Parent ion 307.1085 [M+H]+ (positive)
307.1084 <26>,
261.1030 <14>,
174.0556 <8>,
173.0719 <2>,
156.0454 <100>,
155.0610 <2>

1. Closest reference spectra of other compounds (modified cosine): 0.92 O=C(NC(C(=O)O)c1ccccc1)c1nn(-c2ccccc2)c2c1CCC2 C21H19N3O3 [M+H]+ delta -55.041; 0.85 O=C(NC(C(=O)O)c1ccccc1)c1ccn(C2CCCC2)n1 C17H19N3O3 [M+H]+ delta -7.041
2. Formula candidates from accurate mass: C18H14N2O3 (+2.6 ppm), C8H12F2N8O3 (+3.9 ppm), C8H20F2N4O2S2 (+5.4 ppm), C11H22F3O2PS (-5.9 ppm), C13H20FO5P (-6.6 ppm); 51 CHNOPSFCl formulas within 10 ppm
3. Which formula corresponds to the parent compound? C18H14N2O3
4. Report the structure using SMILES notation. O=C(NC(C(=O)O)c1ccccc1)c1cccc2cccnc12
5. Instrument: Bruker timsTOF Pro 2
6. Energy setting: 20 eV
7. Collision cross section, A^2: 173.0
